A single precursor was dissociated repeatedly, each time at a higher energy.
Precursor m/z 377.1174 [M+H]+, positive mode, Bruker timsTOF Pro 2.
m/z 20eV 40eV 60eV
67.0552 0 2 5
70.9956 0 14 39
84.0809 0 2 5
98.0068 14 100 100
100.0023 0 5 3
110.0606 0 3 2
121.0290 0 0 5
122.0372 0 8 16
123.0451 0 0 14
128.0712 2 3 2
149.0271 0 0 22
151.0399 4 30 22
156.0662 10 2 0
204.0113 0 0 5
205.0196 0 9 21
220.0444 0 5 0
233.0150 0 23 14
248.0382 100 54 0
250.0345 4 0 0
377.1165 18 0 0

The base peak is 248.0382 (C12H10NO3S+) when the collision energy is low and 98.0068 (C4H4NS+) when it is high.
Annotate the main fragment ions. 248.0382 C12H10NO3S+; 205.0196 C10H7NO2S+; 151.0399 C8H7O3+; 123.0451 C7H7O2+; 122.0372 C7H6O2+; 98.0068 C4H4NS+. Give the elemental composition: C18H20N2O5S. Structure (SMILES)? COc1cc(C(=O)N2CCC(C(=O)O)CC2)ccc1OCc1cscn1. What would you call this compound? 1-{3-methoxy-4-[(1,3-thiazol-4-yl)methoxy]benzoyl}piperidine-4-carboxylic acid.
